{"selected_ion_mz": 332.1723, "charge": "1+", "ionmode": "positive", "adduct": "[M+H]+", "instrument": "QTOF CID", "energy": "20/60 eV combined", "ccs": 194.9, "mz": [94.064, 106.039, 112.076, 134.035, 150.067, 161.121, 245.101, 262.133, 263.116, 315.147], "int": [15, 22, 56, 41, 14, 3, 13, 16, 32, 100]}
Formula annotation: C16H21N5O3
Functional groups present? amide; piperidine
Give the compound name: 5-{5-[1-(2-methylpropanoyl)piperidin-4-yl]-1,2,4-oxadiazol-3-yl}-1H-pyrrole-3-carboxamide
Canonical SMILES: CC(C)C(=O)N1CCC(c2nc(-c3cc(C(N)=O)c[nH]3)no2)CC1
